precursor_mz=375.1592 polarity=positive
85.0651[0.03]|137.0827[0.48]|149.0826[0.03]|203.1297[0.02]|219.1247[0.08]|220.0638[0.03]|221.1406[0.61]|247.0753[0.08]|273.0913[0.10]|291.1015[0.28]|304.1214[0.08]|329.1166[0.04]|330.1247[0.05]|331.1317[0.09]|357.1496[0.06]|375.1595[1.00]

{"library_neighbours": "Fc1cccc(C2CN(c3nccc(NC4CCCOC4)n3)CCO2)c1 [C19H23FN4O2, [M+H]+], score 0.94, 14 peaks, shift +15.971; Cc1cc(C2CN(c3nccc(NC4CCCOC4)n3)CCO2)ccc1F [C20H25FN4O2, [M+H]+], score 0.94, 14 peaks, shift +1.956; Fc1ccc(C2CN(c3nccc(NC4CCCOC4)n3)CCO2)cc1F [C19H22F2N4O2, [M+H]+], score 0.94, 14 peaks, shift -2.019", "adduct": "[M+H]+", "formula": "C19H23ClN4O2", "precursor_ion": "C19H24ClN4O2+", "neutral_losses": "H2O (water) to 357.1496", "smiles": "Clc1cccc(C2CN(c3nccc(NC4CCCOC4)n3)CCO2)c1", "instrument": "Bruker timsTOF Pro 2", "collision_energy": "40 eV", "ccs": "193.9"}
